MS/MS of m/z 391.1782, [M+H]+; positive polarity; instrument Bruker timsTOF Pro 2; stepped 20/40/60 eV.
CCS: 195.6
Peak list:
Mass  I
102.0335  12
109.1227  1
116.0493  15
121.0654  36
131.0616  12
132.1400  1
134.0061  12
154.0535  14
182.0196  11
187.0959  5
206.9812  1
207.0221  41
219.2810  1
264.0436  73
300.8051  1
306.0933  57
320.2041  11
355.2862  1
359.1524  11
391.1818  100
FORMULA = C19H26N4O3S
PRECURSOR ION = C19H27N4O3S+
FRAGMENTS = 359.1524 C18H23N4O2S+, 264.0436 C11H10N3O3S+, 207.0221 C9H7N2O2S+
SMILES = CC(CNC(=O)c1nccc2c(S(N)(=O)=O)cccc12)CN1CCCCC1
